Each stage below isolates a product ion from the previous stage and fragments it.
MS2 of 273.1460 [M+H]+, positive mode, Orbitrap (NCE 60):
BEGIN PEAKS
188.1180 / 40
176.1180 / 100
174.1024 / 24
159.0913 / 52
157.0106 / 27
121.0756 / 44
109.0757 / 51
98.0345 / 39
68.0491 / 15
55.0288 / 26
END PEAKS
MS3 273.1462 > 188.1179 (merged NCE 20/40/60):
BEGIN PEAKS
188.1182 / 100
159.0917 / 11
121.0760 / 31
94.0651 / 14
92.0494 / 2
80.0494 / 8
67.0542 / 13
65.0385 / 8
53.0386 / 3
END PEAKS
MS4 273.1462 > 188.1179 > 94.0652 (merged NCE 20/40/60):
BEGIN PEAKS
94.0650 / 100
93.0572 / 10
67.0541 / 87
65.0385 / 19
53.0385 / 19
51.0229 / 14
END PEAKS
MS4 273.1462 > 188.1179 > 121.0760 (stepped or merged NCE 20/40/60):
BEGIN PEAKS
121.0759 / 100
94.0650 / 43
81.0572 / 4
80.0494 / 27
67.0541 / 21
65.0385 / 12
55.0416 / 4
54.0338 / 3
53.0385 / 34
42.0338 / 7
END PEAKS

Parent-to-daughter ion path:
C13H17N6O+ -(C2H3N3O)-> C11H14N3+ -(C4H5N)-> C7H9N2+
{"formula": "C13H16N6O", "smiles": "O=c1[nH]nc(CNc2nc(C3CC3)nc3c2CCC3)[nH]1"}
